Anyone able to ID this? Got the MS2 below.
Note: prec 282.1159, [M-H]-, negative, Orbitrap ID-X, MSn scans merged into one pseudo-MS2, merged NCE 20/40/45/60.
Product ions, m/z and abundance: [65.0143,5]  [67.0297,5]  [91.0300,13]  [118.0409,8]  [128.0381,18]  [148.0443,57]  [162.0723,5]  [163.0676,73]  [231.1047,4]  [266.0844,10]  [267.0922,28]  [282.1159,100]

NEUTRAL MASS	283.1233
PRECURSOR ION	C15H13FN5-
FRAGMENTS	267.0922 C14H10FN5-, 266.0844 C14H9FN5-, 67.0297 C3H3N2-, 65.0143 C3HN2-
NEUTRAL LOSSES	CH3 (a methyl radical) to 267.0922
FORMULA	C15H14FN5
RDBE	11
GROUPS	aniline nitrogen, benzene ring, imidazole, pyrimidine, aryl fluoride
SMILES	c1c(Nc2cc(-n3ccnc3)ncn2)ccc(F)c1CC
